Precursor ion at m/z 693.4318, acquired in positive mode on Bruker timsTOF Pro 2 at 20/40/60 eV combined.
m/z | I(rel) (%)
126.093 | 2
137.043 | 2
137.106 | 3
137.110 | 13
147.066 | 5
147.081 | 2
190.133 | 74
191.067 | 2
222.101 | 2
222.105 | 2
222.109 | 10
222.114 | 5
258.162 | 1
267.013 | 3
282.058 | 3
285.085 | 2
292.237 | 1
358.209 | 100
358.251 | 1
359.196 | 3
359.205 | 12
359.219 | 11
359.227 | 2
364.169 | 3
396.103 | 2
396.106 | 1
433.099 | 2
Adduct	[2M+Na]+
Formula	C18H29N3O3
Smiles	CCn1nc(C)c(CN(C)C(=O)C2(C(=O)O)C(C)(C)C2(C)C)c1C
